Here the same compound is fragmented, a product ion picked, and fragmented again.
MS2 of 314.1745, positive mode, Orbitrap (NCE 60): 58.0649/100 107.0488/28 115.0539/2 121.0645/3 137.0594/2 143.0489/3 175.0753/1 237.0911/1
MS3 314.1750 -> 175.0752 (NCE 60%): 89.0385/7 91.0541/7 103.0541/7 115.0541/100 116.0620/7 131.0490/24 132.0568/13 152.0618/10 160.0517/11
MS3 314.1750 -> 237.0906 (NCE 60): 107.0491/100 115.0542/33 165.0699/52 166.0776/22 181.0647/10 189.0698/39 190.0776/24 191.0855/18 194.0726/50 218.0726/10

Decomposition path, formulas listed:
C19H24NO3+ -(C8H13NO)-> C11H11O2+
C19H24NO3+ -(C3H11NO)-> C16H13O2+
{"adduct": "[M]+", "formula": "C19H24NO3+", "class": "Organoheterocyclic compounds > Isoquinolines and derivatives", "smiles": "COc1cc2c(cc1O)C(Cc1ccc(O)cc1)[N+](C)(C)CC2", "name": "Magnocurarine", "reported_from": "Lindera megaphylla, Lindera angustifolia"}
